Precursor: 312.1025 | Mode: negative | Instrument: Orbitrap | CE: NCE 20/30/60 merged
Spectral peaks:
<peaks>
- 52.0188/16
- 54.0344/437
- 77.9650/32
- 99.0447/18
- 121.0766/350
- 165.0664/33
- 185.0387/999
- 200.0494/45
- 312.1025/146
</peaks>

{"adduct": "[M-H]-", "formula": "C13H19N3O4S", "smiles": "Cn1nc(C2CC2)cc1S(=O)(=O)N1CCCC1(C)C(=O)O"}
